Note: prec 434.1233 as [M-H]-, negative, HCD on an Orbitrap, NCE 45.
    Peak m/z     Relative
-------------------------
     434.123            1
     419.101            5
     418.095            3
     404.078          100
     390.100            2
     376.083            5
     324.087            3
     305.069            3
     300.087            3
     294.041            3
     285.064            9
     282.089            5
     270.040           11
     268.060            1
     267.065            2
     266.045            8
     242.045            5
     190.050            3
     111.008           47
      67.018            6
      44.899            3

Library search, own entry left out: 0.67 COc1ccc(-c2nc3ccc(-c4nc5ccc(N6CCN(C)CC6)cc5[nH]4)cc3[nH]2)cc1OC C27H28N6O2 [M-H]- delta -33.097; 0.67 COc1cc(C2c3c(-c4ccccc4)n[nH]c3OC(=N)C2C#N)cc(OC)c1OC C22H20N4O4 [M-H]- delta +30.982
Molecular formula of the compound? C24H21NO7
Peak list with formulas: 419.101 C23H17NO7-; 404.078 C22H14NO7-; 376.083 C21H14NO6-; 324.087 C18H14NO5-; 282.089 C17H14O4-; 266.045 C15H8NO4-; 67.018 C4H3O-
Which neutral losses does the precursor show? CH3 (a methyl radical) to 419.101
Please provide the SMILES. N(C(=O)c1ccco1)c1oc2c(C)cccc2c(=O)c1-c1cc(OC)c(OC)c(OC)c1
